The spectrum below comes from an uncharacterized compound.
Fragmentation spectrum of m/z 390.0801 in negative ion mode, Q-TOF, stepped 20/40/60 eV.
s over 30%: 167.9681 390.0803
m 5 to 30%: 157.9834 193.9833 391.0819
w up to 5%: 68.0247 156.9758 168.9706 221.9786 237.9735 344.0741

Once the [M-H]- adduct is accounted for, M = 390.0801 + 1.0073 = 391.0874 Da.
Formula: C17H18ClN5O2S, +1.0 ppm, RDBE 11 (one of 154 candidates at 10 ppm).
Fragments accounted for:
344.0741 C16H15ClN5S-, loss of CH2O2
193.9833 C9H5ClNS-, loss of C8H12N4O2
167.9681 C7H3ClNS-, loss of C10H14N4O2
157.9834 C6H5ClNS-, loss of C11H12N4O2
68.0247 C2H2N3-, loss of C15H15ClN2O2S
Cleaved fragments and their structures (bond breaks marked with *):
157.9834 *Nc1cc(Cl)ccc1S*
68.0247 *n1cncn1
What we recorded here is 6-chloro-2-{2-oxo-2-[4-(1H-1,2,4-triazol-1-yl)piperidin-1-yl]ethyl}-3,4-dihydro-2H-1,4-benzothiazin-3-one, with formula C17H18ClN5O2S and SMILES O=C1Nc2cc(Cl)ccc2SC1CC(=O)N1CCC(n2cncn2)CC1.
